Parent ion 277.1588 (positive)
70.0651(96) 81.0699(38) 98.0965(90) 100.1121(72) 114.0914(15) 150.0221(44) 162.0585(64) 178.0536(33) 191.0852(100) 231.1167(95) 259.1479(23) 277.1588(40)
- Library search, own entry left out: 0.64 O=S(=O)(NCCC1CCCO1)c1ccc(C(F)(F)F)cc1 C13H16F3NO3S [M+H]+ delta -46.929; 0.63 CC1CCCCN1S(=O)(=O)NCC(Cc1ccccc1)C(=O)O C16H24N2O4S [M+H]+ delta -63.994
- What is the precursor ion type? [M+H]+
- State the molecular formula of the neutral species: C12H24N2O3S
- Annotate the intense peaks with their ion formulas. 231.1167 C10H19N2O2S+, 191.0852 C7H15N2O2S+, 70.0651 C4H8N+
- Deduced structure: O=S(=O)(N1CCCCCC1)N1CCCC1CCO
- Which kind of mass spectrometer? Orbitrap ID-X
- CE: NCE 30
